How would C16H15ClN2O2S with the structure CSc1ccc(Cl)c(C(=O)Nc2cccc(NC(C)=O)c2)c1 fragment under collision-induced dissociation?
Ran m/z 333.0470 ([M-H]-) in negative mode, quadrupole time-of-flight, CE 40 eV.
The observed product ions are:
mz[133.042] = 100 | mz[175.051] = 64 = C9H7N2O2- | mz[175.058] = 10
